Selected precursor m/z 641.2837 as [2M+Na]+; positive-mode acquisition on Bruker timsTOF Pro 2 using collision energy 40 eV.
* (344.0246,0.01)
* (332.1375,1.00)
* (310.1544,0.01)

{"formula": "C18H19N3O2", "fragments": "332.1375 C18H19N3NaO2+"}
